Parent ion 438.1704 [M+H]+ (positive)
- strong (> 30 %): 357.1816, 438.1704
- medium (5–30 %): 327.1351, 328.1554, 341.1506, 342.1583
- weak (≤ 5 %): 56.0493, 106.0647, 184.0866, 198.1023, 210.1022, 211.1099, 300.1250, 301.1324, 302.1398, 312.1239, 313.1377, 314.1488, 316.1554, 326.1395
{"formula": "C21H23N7O2S", "precursor_ion": "C21H24N7O2S+", "fragments": "357.1816 C21H21N6+, 342.1583 C20H18N6+, 341.1506 C20H17N6+, 328.1554 C20H18N5+, 184.0866 C11H10N3+", "class": "Organic nitrogen compounds > Organonitrogen compounds > Amines", "groups": "aniline nitrogen, sulfonamide, benzene ring, pyrazole, pyrimidine", "smiles": "Cc1ccc(Nc2nccc(N(C)c3ccc4c(C)n(C)nc4c3)n2)cc1S(N)(=O)=O", "name": "Pazopanib", "instrument": "Orbitrap ID-X, MSn scans merged into one pseudo-MS2", "collision_energy": "merged NCE 20/40/45/60"}
